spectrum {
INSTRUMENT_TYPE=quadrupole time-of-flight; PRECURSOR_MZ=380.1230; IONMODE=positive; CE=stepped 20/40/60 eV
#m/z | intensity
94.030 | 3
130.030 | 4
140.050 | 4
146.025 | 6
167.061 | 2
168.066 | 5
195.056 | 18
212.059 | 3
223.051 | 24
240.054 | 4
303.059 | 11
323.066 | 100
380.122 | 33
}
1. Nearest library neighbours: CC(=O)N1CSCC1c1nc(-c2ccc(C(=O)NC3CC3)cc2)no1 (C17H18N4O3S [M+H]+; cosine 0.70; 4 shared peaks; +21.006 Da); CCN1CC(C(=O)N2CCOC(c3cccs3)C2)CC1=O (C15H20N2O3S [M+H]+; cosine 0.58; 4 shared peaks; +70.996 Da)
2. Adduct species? [M+H]+
3. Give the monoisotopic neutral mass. 379.1144
4. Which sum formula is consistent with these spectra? C18H16F3N3O3
5. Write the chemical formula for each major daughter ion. 323.066 C15H10F3N2O3+, 303.059 C15H9F2N2O3+, 140.050 C7H7FNO+
6. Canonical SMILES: O=C(Nc1ccccc1C(=O)NC1CC1)c1ccnc(OCC(F)(F)F)c1
